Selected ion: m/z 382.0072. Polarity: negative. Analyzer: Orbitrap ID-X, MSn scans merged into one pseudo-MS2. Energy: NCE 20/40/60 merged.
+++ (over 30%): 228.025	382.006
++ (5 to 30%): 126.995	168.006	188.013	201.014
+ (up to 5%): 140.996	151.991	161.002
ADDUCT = [M-H]-
NEUTRAL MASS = 383.0148
FRAGMENTS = 228.025 C8H4F6N-; 168.006 C8HF3N-; 126.995 C6H4ClO-
FORMULA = C15H8ClF6NO2
RDBE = 9
GROUPS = amide; phenol; benzene ring; trifluoromethyl; aryl chloride
SMILES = O=C(Nc1cc(C(F)(F)F)cc(C(F)(F)F)c1)c1cc(Cl)ccc1O
